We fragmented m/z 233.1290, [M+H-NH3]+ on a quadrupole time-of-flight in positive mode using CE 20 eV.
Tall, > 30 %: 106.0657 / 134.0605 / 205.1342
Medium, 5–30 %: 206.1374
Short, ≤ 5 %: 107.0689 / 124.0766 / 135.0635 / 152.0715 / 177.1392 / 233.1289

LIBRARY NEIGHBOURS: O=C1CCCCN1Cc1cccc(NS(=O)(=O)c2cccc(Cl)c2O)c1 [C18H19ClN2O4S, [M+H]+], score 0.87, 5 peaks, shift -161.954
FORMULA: C13H19N3O2
RDBE: 6
NAME: 2-[1-(3,5-dimethylpyridin-2-yl)-N-methylformamido]-2-methylpropanamide
SMILES: O=C(c1ncc(C)cc1C)N(C)C(C)(C)C(N)=O
